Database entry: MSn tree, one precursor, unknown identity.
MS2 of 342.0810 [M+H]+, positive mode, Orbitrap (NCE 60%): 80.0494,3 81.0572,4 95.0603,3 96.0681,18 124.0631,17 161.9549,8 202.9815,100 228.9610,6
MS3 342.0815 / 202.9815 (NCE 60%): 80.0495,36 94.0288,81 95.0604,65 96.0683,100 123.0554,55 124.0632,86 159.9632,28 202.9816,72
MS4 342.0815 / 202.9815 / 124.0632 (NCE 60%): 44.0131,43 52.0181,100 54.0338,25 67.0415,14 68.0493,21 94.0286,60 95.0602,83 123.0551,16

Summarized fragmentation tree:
C14H21BrN3O2+, minus C8H13NO gives C6H8BrN2O+, minus Br gives C6H8N2O+
1. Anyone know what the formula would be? C14H20BrN3O2
2. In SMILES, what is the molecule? CC(C)C1(CNC(=O)Nc2cc(=O)n(C)cc2Br)CC1
